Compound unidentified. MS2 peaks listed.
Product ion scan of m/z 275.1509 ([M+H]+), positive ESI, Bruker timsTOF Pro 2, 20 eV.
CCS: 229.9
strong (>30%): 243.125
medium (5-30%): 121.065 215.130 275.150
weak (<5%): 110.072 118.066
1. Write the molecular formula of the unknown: C14H18N4O2
2. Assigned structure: CCn1cnnc1CNC(=O)C(OC)c1ccccc1
